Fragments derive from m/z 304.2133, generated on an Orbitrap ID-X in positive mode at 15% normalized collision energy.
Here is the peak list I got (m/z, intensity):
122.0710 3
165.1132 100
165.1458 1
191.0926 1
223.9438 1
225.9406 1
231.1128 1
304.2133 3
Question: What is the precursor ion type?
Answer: [M+H]+
Question: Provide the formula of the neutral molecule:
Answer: C16H25N5O
Question: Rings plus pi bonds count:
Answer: 7
